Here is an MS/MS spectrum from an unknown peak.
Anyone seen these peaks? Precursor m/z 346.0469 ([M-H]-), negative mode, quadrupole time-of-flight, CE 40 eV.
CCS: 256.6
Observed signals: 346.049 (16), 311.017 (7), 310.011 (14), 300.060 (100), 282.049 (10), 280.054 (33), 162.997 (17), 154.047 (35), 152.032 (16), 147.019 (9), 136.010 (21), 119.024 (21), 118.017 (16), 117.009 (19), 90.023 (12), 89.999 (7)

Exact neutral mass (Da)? 347.0540. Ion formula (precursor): C16H10F2N3O2S-. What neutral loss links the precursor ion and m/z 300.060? CH2S. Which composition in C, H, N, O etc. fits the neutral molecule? C16H11F2N3O2S. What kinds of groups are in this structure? amide; nitrile; thioether; benzene ring; pyridine; aryl fluoride. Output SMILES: CSc1[nH]c(=O)c(C(=O)N2CCc3c(F)cc(F)cc32)cc1C#N.
